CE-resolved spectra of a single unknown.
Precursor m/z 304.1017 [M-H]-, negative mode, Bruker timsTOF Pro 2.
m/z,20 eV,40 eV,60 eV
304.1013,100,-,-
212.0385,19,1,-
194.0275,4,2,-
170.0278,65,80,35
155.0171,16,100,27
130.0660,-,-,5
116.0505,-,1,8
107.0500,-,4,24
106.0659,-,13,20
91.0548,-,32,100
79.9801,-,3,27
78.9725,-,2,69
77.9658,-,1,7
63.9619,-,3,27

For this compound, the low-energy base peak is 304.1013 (C16H18NO3S-) and the high-energy base peak is 91.0548 (C7H7-).
Fragments	212.0385 C9H10NO3S-; 170.0278 C7H8NO2S-; 155.0171 C7H7O2S-; 91.0548 C7H7-; 79.9801 H2NO2S-; 78.9725 HNO2S-; 63.9619 O2S-
Formula	C16H19NO3S
Smiles	Cc1ccccc1S(=O)(=O)NC(CO)Cc1ccccc1
Name	N-[(2R)-1-hydroxy-3-phenylpropan-2-yl]-2-methylbenzene-1-sulfonamide
